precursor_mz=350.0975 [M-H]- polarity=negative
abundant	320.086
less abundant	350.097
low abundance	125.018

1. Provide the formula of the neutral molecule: C19H17N3O2S
2. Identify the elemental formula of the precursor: C19H16N3O2S-
3. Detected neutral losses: CH2O (formaldehyde) to 320.086
4. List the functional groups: amide, benzene ring, pyridine, thiazole
5. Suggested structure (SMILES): c1ccc(C(=O)Nc2nc3c(s2)COCC3)c(C)c1-c1ccccn1
6. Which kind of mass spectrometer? Bruker timsTOF Pro 2
7. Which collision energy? 20 eV
8. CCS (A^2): 203.6
